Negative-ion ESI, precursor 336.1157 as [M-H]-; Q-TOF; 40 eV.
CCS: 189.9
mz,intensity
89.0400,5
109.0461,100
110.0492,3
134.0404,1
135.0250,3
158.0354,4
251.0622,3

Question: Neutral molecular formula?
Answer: C19H16FN3O2
Question: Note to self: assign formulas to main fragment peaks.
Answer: 158.0354 C8H4N3O-; 109.0461 C7H6F-; 89.0400 C7H5-
Question: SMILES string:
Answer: O=C(Cc1cccc(F)c1)Nc1cccc(-c2noc(C3CC3)n2)c1
Question: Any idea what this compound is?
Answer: N-[3-(5-cyclopropyl-1,2,4-oxadiazol-3-yl)phenyl]-2-(3-fluorophenyl)acetamide
